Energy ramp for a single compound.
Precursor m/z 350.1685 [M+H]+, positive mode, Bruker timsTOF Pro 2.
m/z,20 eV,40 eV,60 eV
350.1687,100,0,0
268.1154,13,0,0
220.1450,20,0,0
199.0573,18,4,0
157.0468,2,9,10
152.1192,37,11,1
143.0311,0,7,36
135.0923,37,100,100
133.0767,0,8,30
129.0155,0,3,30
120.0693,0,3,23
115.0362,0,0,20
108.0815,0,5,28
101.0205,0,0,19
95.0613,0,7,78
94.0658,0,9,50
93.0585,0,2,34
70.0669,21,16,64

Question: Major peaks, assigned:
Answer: 268.1154 C14H16F2NO2+, 199.0573 C10H9F2O2+, 143.0311 C7H5F2O+, 129.0155 C6H3F2O+, 115.0362 C6H5F2+, 101.0205 C5H3F2+, 70.0669 C4H8N+
Question: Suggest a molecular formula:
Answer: C18H21F2N3O2
Question: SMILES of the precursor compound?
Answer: Cn1cc(C2CCCN2C(=O)CCCOc2ccc(F)cc2F)cn1
Question: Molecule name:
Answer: 4-(2,4-difluorophenoxy)-1-[2-(1-methyl-1H-pyrazol-4-yl)pyrrolidin-1-yl]butan-1-one
